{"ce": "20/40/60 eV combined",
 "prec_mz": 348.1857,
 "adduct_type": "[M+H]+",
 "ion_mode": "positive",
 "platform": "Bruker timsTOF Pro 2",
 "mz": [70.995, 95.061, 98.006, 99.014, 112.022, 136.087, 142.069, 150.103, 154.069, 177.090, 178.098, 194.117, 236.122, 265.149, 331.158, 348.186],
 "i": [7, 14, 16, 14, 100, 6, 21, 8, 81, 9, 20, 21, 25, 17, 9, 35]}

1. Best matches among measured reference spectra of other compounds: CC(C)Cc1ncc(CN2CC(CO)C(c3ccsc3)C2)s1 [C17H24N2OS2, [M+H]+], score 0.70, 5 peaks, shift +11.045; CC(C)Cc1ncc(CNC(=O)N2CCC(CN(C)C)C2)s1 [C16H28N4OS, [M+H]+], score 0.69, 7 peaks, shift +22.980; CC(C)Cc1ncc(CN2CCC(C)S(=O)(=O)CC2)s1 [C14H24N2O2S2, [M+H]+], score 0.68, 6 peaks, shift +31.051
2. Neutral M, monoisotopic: 347.1780
3. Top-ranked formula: C17H25N5OS
4. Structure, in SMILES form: CC(C)Cc1ncc(CNC2CCC(=O)NC2c2cnn(C)c2)s1
